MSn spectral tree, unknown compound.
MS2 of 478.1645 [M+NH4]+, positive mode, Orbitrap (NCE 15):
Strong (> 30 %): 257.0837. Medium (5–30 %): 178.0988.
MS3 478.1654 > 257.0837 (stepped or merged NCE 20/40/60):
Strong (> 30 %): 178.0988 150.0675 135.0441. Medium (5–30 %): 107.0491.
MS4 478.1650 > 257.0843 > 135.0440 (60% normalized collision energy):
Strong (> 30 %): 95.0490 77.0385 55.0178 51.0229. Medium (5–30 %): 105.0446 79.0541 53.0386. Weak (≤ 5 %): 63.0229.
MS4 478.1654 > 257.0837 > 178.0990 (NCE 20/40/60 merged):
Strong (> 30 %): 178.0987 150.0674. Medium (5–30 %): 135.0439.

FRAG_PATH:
C22H28N3O7S+ -(C10H11N3O3)-> C12H17O4S+ -(C4H10O2S)-> C8H7O2+
C22H28N3O7S+ -(C10H11N3O3)-> C12H17O4S+ -(CH3O2S)-> C11H14O2+
Q: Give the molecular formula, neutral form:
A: C22H24N2O7S
Q: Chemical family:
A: Isoindolines
Q: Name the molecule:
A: Apremilast
Q: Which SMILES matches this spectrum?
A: CCOc1cc(C(CS(C)(=O)=O)N2C(=O)c3cccc(NC(C)=O)c3C2=O)ccc1OC
